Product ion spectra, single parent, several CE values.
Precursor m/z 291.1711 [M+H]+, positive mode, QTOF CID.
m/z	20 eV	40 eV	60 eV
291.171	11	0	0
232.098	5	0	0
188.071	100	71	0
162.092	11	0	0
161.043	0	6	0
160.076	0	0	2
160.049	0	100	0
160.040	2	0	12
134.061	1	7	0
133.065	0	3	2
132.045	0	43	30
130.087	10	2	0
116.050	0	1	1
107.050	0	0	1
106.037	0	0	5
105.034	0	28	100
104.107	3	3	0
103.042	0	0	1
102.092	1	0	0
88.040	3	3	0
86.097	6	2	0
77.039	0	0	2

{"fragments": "188.071 C11H10NO2+, 162.092 C10H12NO+, 160.040 C9H6NO2+, 132.045 C8H6NO+", "formula": "C16H22N2O3", "smiles": "CCCN(CCO)C(=O)c1cc2ccc(OCC)cc2[nH]1"}
